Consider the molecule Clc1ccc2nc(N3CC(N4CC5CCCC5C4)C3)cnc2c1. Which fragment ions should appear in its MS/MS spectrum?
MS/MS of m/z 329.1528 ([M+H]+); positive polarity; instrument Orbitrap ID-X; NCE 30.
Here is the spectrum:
Intense (over 30%): 124.1118 [C8H14N+]; 220.0637 [C11H11ClN3+]
Moderate (5 to 30%): 136.1119 [C9H14N+]; 150.1276 [C10H16N+]; 192.0322 [C9H7ClN3+]; 218.0481 [C11H9ClN3+]; 329.1524 [C18H22ClN4+]
Faint (up to 5%): 138.1275 [C9H16N+]; 165.1385 [C10H17N2+]; 286.1110 [C16H17ClN3+]
